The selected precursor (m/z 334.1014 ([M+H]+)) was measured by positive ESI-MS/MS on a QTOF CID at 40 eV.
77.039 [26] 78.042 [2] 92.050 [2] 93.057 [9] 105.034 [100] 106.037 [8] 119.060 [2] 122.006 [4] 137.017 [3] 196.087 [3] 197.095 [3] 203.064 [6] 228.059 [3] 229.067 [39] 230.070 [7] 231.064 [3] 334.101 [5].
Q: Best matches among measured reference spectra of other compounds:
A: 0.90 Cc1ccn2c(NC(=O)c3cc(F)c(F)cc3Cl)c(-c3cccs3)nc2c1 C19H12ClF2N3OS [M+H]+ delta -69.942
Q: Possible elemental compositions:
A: C19H15N3OS (+1.6 ppm), C9H21FN3O5PS (+5.3 ppm), C9H10F3N9O2 (+9.5 ppm); 73 CHNOPSFCl formulas within 10 ppm
Q: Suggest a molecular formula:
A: C19H15N3OS
Q: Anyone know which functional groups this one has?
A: amide, benzene ring, pyridine, thiophene, imidazole
Q: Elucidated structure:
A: Cc1ccc2nc(-c3cccs3)c(NC(=O)c3ccccc3)n2c1
